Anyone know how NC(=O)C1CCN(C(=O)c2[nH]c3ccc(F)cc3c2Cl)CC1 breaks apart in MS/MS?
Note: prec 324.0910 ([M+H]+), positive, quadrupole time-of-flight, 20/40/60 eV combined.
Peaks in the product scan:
84.081:32 112.076:98 129.103:100 140.991:29 168.002:26 195.997:41 324.092:20
CCS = 170.0
